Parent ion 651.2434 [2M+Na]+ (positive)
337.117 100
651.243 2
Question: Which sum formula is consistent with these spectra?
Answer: C17H18N2O4
Question: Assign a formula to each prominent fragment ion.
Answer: 337.117 C17H18N2NaO4+
Question: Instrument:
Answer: Bruker timsTOF Pro 2
Question: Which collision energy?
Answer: 20/40/60 eV combined
Question: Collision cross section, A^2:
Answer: 263.7
